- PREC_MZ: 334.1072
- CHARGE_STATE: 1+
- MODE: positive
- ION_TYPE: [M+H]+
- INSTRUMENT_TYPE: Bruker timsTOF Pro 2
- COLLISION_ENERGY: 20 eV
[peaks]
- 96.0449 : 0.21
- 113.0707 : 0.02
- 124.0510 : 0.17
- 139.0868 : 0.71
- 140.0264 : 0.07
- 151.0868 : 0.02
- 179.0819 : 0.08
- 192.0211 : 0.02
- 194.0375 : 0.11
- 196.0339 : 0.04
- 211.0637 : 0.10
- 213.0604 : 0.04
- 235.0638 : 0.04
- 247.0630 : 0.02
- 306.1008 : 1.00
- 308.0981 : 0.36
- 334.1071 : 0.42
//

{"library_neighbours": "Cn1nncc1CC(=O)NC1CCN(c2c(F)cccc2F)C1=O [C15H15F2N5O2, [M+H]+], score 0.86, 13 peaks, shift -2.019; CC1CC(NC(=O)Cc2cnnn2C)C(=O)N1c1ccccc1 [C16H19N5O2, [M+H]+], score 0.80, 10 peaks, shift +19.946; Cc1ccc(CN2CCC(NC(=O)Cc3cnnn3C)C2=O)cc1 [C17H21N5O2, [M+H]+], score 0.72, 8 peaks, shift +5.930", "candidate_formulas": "C12H19N3O6S (+1.4 ppm), C15H16ClN5O2 (+2.0 ppm), C15H15F4NO3 (+3.4 ppm), C8H21ClFN7S2 (+8.1 ppm); 72 CHNOPSFCl formulas within 10 ppm", "formula": "C15H16ClN5O2", "fragments": "235.0638 C12H12ClN2O+, 211.0637 C10H12ClN2O+, 194.0375 C10H9ClNO+, 140.0264 C7H7ClN+, 124.0510 C5H6N3O+, 96.0449 C5H6NO+", "smiles": "Cn1nncc1CC(=O)NC1CCN(c2ccccc2Cl)C1=O"}
